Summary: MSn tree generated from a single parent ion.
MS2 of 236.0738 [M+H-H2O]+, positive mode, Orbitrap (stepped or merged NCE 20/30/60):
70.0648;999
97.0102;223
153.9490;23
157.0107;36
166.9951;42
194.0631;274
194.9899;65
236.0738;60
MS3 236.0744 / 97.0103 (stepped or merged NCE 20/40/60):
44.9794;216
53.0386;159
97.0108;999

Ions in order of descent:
C12H14NO2S+, minus C7H9NO2 gives C5H5S+
1. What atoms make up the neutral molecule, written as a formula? C12H15NO3S
2. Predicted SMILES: O=C(O)CC1CCCN1C(=O)Cc1ccsc1
